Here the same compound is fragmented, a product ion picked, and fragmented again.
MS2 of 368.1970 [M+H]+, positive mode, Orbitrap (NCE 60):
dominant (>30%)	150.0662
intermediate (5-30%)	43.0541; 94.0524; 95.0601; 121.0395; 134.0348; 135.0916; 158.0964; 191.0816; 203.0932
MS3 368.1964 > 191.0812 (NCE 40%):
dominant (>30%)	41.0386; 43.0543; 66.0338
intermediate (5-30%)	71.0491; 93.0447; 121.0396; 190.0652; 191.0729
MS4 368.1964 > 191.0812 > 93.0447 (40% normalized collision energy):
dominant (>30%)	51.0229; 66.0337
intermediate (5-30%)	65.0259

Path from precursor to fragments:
C21H26N3O3+ -(C11H15NO)-> C10H11N2O2+ -(C5H6O2)-> C5H5N2+
{"formula": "C21H25N3O3", "smiles": "CC(C)C(=O)Nc1cc(C(=O)N2CCC(O)(c3ccccc3)CC2)ccn1"}
